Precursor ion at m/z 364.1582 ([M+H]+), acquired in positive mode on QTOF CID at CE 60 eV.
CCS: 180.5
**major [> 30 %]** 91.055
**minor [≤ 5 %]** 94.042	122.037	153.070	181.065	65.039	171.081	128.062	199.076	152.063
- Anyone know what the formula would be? C19H25NO4S
- Identify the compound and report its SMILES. c1c(OCC)ccc(OCC)c1S(=O)(=O)N(CC)Cc1ccccc1
